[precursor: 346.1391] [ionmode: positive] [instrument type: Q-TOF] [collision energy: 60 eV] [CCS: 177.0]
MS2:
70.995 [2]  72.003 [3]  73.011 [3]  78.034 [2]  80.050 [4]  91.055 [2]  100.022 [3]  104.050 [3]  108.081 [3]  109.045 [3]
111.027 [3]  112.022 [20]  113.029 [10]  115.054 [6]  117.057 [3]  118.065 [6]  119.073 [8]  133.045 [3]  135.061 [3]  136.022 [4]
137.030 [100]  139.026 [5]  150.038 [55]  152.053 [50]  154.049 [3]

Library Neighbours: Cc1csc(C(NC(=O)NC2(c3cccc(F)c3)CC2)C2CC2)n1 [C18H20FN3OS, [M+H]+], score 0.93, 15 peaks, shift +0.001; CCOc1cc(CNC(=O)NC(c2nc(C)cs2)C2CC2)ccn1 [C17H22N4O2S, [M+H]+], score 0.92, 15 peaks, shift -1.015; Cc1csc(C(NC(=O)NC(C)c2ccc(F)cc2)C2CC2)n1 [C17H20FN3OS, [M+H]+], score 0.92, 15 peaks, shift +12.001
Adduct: [M+H]+
Candidate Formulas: C18H20FN3OS (+2.1 ppm), C14H20FN3O6 (-5.2 ppm), C12H23Cl2F2N5 (+5.7 ppm), C14H29Cl2NO2S (+6.4 ppm), C14H26ClF2NO2S (-6.6 ppm); 66 CHNOPSFCl formulas within 10 ppm
Formula: C18H20FN3OS
Fragments: 152.053 C8H10NS+, 150.038 C8H8NS+, 137.030 C7H7NS+
Smiles: Cc1csc(C(NC(=O)NC2(c3ccccc3F)CC2)C2CC2)n1
